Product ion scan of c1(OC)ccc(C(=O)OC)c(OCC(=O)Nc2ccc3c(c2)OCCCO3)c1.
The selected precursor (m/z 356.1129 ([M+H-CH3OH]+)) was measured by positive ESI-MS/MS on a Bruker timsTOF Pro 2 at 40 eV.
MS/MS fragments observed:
+++ (over 30%): 178.087, 151.040 | ++ (5 to 30%): 176.035, 164.072, 150.055, 148.040, 137.047, 136.039, 121.052, 120.045, 92.050 | + (up to 5%): 206.082, 204.066, 176.071, 164.035, 150.068, 137.060, 108.045, 95.049
